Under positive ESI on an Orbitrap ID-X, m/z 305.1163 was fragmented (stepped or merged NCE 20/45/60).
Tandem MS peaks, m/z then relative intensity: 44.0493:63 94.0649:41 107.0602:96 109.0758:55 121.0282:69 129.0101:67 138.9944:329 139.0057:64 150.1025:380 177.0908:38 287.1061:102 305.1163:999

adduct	[M+H]+
neutral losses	H2O (water) to 287.1061
formula	C15H17ClN4O
smiles	Cc1cc(N(C)C)nc(CNC(=O)c2cccc(Cl)c2)n1
